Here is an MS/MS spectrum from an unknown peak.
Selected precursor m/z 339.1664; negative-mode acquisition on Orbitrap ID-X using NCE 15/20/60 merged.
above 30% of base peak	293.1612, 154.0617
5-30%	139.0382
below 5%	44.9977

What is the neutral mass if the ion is [M+HCOO]-? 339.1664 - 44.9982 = 294.1682 Da.
The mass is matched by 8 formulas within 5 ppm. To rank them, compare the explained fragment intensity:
C8H23N8O2P +0.1 ppm, 100%
C12H24F2N4S -2.6 ppm, 100%
C14H22N4O3 -3.4 ppm, 100%
Coverage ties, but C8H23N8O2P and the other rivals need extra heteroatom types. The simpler C14H22N4O3 is right (-3.4 ppm; RDBE 6).
Which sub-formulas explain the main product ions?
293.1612 C14H21N4O3-, loss of formic acid from the adduct (CH2O2)
154.0617 C6H8N3O2-, loss of C9H15NO3
139.0382 C5H5N3O2-, loss of C10H18NO3
Parts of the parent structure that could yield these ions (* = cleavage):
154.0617 *Nc1cc(C(=O)OC)nn1C
Correct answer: Cn1nc(C(=O)OC)cc1NC(=O)NCC1(C(C)C)CC1 with formula C14H22N4O3
